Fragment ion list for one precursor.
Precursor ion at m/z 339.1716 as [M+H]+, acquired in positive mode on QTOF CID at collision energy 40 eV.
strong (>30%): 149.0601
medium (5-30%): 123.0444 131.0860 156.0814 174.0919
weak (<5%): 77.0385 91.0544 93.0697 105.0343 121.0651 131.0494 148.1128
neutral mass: 338.1630
precursor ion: C20H23N2O3+
fragments: 174.0919 C11H12NO+, 156.0814 C11H10N+, 149.0601 C9H9O2+, 131.0860 C10H11+, 123.0444 C7H7O2+, 121.0651 C8H9O+, 91.0544 C7H7+, 77.0385 C6H5+
diagnostic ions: 91.0544 = benzyl/tropylium; 77.0385 = phenyl
formula: C20H22N2O3
rdbe: 11
groups: urea; benzene ring
smiles: Cc1cccc2c1CCN(C(=O)NCc1ccc3c(c1)OCCO3)C2
